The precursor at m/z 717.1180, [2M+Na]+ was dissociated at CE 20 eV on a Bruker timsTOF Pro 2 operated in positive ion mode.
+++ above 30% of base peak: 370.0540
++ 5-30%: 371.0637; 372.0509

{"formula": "C14H13ClF3N3O2"}
